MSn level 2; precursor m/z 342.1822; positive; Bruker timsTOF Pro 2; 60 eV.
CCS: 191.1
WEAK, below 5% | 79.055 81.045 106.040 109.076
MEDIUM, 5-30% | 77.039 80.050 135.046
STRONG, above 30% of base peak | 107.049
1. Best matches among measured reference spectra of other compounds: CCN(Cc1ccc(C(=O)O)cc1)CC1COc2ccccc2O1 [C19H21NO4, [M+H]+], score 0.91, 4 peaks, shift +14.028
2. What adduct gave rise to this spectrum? [M+H]+
3. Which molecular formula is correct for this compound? C19H23N3O3
4. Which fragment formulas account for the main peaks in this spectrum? 107.049 C7H7O+; 79.055 C6H7+; 77.039 C6H5+
5. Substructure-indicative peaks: 77.039 = phenyl
6. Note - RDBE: 10
7. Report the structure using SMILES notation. CC(C)Cn1ncc(C(=O)NCc2ccc(C(=O)O)cc2)c1C1CC1
